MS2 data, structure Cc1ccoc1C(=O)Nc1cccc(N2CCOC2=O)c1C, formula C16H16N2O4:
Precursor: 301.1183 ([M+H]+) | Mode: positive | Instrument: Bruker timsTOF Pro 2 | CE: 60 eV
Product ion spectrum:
[77.040,5](C6H5+) [81.034,7](C5H5O+) [103.055,2](C8H7+) [104.051,5](C7H6N+) [109.029,100](C6H5O2+) [117.058,9](C8H7N+) [130.066,7](C9H8N+) [132.069,11](C8H8N2+) [133.053,2](C8H7NO+)
Ion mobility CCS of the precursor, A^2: 167.8
